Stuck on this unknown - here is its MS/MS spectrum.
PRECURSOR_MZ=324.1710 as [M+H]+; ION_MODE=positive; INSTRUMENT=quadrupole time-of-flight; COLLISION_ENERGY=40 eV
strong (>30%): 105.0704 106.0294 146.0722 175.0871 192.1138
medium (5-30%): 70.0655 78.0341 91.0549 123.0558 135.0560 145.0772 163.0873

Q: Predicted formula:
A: C19H21N3O2
Q: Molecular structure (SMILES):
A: O=C(NC1CCN(C(=O)CCc2ccccc2)C1)c1ccccn1
